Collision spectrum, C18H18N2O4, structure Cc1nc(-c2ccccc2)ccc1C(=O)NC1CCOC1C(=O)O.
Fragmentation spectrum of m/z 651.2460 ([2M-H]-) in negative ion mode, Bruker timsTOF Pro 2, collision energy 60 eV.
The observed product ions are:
peak 169.0887 7
peak 211.0868 100 C13H11N2O-
peak 281.1279 6 C17H17N2O2-
CCS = 248.8
